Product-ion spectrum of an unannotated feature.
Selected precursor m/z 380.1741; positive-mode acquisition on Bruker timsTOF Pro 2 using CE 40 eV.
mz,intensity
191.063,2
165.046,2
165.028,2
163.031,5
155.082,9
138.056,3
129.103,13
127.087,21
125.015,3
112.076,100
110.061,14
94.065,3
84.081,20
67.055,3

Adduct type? [M+H]+. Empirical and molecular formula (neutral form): C19H26ClN3O3. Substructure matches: amide; urea; benzene ring; piperidine; aryl chloride. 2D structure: NC(=O)C1CCN(C(=O)NCC2(c3cccc(Cl)c3)CCOCC2)CC1.
